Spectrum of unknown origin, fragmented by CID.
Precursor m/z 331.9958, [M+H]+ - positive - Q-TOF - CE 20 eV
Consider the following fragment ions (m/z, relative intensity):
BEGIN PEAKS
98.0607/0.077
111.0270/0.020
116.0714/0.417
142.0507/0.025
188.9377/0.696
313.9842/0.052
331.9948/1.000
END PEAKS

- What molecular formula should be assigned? C12H14BrNO3S
- Putative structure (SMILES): CC(C(=O)N1CCC(C(=O)O)C1)c1ccc(Br)s1
